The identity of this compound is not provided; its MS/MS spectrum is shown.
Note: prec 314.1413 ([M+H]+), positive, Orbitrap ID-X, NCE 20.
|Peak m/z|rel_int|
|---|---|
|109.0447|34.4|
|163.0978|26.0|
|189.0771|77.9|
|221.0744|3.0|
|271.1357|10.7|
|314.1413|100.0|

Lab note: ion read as [M+H]+, so M = 314.1413 - 1.0073 = 313.1340 Da.
Accurate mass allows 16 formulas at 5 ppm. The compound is C16H16FN5O (+0.4 ppm, 11 rings plus double bonds).
Main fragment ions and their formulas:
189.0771 C9H9N4O+, loss of C7H8FN
163.0978 C8H11N4+, loss of C8H6FNO
109.0447 C7H6F+, loss of C9H11N5O; fluorobenzyl
Substructures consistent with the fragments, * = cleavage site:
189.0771 *C(=O)Nc1cccn2nc(CC)nc12
163.0978 *Nc1cccn2nc(CC)nc12
109.0447 *Cc1ccc(F)cc1
Assigned: 3-{2-ETHYL-[1,2,4]TRIAZOLO[1,5-A]PYRIDIN-8-YL}-1-[(4-FLUOROPHENYL)METHYL]UREA / C16H16FN5O / n1c(CC)nn2cccc(NC(=O)NCc3ccc(F)cc3)c12
